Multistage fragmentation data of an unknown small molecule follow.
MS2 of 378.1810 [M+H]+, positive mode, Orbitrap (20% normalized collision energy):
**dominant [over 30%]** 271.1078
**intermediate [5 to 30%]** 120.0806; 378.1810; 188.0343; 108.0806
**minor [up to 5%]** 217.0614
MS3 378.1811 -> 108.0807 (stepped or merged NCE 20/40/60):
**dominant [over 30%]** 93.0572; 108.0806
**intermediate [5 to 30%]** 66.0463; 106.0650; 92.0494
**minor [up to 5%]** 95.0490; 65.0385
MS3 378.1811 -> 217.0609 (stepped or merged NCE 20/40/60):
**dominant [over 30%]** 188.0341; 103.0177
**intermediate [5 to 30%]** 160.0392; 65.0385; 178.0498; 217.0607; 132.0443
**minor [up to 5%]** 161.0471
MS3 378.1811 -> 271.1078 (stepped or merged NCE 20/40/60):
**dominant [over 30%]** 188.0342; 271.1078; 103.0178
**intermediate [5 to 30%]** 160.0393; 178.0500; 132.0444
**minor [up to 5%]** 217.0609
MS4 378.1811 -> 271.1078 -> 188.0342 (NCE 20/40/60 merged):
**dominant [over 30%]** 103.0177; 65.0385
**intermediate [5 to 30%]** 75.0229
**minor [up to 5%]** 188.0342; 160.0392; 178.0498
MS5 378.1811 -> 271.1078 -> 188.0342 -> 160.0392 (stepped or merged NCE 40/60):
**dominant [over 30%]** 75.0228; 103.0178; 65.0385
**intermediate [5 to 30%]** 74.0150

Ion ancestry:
C22H24N3O3+ -(C15H14N2O3)-> C7H10N+
C22H24N3O3+ -(C11H15N)-> C11H9N2O3+
C22H24N3O3+ -(C7H9N)-> C15H15N2O3+ -(C5H9N)-> C10H6NO3+ -(CO)-> C9H6NO2+
Which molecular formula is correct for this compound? C22H23N3O3. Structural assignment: C1(=O)c2ccc(C(=O)N3CCC(N(C)c4ccccc4)CC3)cc2C(=O)N1C.
